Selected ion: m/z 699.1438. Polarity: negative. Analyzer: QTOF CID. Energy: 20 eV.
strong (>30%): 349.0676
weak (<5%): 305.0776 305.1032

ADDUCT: [2M-H]-
FORMULA: C16H18N2O3S2
PRECURSOR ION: C32H35N4O6S4-
RDBE: 9
